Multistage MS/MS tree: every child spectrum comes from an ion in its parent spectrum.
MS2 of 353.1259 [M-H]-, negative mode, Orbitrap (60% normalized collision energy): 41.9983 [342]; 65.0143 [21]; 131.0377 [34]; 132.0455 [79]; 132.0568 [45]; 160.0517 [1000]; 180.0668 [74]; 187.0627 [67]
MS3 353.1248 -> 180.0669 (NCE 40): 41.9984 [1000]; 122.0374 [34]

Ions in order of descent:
C18H17N4O4- -(C9H7N3O)-> C9H10NO3-
Q: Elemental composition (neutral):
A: C18H18N4O4
Q: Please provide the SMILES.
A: COc1cc(OC)cc(C(=O)N2CCc3nc4cc[nH]n4c(=O)c3C2)c1
